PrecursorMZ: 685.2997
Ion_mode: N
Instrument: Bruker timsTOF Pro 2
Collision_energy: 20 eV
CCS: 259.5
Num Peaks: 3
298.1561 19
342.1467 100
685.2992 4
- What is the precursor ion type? [2M-H]-
- Molecular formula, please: C18H21N3O4
- What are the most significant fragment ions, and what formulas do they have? 342.1467 C18H20N3O4-; 298.1561 C17H20N3O2-
- Give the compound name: 2-{3-[3-methyl-1-(oxan-4-yl)-1H-pyrazole-5-amido]phenyl}acetic acid
- Identify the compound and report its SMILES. c1(CC(=O)O)cccc(NC(=O)c2cc(C)nn2C2CCOCC2)c1
